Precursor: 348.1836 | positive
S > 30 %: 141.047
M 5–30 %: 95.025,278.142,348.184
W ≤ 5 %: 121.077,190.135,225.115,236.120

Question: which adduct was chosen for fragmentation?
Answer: [M+H]+
Question: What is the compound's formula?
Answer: C17H22FN5O2
Question: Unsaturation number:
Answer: 9
Question: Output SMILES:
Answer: CC(C)c1nnc(C23CCC2CCN3C(=O)c2cnn(CCF)c2)o1
Question: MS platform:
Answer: Bruker timsTOF Pro 2
Question: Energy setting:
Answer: 20/40/60 eV combined
Question: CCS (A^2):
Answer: 186.0
